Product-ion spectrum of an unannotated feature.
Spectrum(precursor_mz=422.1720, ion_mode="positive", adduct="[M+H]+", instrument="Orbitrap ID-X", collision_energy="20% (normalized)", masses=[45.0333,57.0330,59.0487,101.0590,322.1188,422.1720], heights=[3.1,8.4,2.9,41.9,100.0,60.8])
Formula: C23H23N3O5
Name: GPR84 antagonist 8
Smiles: O1CCOC(COc2cc3n(c(=O)n2)CCc2cc(OCc4ccccn4)ccc2-3)C1
